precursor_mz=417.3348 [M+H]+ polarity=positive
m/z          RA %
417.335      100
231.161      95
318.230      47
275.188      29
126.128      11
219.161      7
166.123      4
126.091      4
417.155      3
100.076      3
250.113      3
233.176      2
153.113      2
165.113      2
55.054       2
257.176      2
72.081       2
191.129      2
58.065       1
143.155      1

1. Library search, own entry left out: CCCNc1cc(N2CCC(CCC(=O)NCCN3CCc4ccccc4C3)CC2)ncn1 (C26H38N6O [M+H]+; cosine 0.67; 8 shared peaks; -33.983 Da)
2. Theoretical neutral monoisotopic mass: 416.3264
3. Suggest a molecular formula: C23H40N6O
4. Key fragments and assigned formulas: 318.230 C17H28N5O+, 275.188 C15H23N4O+, 231.161 C13H19N4+, 219.161 C12H19N4+, 166.123 C10H16NO+, 126.128 C8H16N+, 126.091 C7H12NO+
5. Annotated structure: CCCNc1cc(N2CCCC(CCC(=O)NCCN3CCCCCC3)C2)ncn1
6. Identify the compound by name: N-[2-(AZEPAN-1-YL)ETHYL]-3-{1-[6-(PROPYLAMINO)PYRIMIDIN-4-YL]PIPERIDIN-3-YL}PROPANAMIDE
7. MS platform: Orbitrap ID-X
8. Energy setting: NCE 20/45/60 merged
